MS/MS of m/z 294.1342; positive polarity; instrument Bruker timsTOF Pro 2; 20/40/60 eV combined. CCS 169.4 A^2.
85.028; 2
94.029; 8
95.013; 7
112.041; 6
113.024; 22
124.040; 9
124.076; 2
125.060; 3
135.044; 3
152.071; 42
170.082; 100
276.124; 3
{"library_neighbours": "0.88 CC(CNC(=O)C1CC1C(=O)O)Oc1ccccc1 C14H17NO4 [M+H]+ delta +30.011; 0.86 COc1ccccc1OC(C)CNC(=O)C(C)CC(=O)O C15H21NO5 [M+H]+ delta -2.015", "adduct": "[M+H]+", "neutral_mass": "293.1263", "candidate_formulas": "C11H15F4N5 (+1.9 ppm), C15H19NO5 (+2.0 ppm), C12H23NO5S (-9.5 ppm); 22 CHNOPSFCl formulas within 10 ppm", "formula": "C15H19NO5", "smiles": "COc1cccc(OC(C)CNC(=O)C2CC2C(=O)O)c1"}
